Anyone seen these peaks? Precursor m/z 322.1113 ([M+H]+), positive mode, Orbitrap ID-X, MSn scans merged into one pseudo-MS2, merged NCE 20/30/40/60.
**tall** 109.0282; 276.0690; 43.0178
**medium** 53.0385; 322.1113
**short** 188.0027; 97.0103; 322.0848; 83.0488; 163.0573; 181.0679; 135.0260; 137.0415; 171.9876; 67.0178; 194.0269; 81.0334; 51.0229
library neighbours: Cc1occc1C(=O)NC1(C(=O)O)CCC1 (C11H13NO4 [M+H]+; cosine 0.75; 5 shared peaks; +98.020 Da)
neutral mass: 321.1035
candidate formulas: C8H21ClFN5O3S (+0.8 ppm), C16H19NO4S (+1.7 ppm), C11H20ClN5O2S (+4.4 ppm); 24 CHNOPSFCl formulas within 5 ppm
formula: C16H19NO4S
precursor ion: C16H20NO4S+
fragments: 276.0690 C14H14NO3S+; 109.0282 C6H5O2+; 43.0178 C2H3O+
name: ethyl 4-ethyl-5-methyl-2-[(2-methyl-3-furoyl)amino]-3-thiophenecarboxylate
smiles: c1cc(C(=O)Nc2sc(C)c(CC)c2C(=O)OCC)c(C)o1
